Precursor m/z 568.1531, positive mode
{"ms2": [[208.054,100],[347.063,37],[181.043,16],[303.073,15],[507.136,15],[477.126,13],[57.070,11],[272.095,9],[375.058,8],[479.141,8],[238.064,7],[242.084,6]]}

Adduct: [M+H]+
Formula: C23H29N5O8S2
Fragments: 347.063 C15H15N4O2S2+; 208.054 C9H10N3OS+; 181.043 C8H9N2OS+
Smiles: O(CC1=C(C(=O)OCOC(=O)C(C)(C)C)N2C(=O)C(NC(=O)C(=CCC)c3csc(N)n3)C2SC1)C(N)=O
Name: Cefcapene pivoxil
Instrument: Orbitrap ID-X
Collision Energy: 20% (normalized)
